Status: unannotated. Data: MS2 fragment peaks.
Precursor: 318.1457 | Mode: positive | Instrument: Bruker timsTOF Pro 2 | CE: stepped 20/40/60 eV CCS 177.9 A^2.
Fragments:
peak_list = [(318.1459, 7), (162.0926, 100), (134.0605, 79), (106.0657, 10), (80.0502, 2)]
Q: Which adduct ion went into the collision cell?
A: [M+H]+
Q: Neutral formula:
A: C16H19N3O4
Q: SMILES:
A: c1(C2OCCCC2NC(=O)c2cc(COC)on2)ccncc1
